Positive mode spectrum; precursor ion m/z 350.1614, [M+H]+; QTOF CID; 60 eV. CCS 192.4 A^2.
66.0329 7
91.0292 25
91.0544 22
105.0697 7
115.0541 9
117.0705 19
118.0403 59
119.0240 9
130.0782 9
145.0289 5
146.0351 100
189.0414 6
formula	C19H19N5O2
fragments	146.0351 C7H4N3O+, 118.0403 C6H4N3+, 91.0544 C7H7+
smiles	CC1CC1C(NC(=O)c1ccnc2c(C(N)=O)cnn12)c1ccccc1
